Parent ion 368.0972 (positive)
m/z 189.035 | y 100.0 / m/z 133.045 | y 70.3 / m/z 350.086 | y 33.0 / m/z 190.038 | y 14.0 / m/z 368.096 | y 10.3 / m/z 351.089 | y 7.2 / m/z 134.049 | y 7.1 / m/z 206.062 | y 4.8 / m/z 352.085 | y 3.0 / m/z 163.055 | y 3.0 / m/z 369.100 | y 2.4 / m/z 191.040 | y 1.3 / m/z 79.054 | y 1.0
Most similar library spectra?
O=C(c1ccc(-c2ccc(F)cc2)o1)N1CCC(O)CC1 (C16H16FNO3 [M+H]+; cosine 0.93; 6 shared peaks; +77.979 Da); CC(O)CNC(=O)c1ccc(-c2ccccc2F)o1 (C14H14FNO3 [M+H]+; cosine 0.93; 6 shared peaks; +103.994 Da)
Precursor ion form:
[M+H]+
Which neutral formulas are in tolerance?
C19H20Cl2FNO (-1.8 ppm), C17H18FNO5S (+2.6 ppm), C11H16F6N3O2P (+4.1 ppm), C9H13F3N9O2P (+4.7 ppm), C12H19ClFN5O3S (+4.9 ppm); 120 CHNOPSFCl formulas within 10 ppm
Empirical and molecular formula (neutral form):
C17H18FNO5S
For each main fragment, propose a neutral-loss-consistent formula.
350.086 C17H17FNO4S+; 189.035 C11H6FO2+; 133.045 C9H6F+
Can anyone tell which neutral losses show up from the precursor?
H2O (water) to 350.086
Proposed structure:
O=C(NCC1(O)CCS(=O)(=O)CC1)c1ccc(-c2ccccc2F)o1
Instrument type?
Bruker timsTOF Pro 2
Energy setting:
stepped 20/40/60 eV
CCS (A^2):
186.6
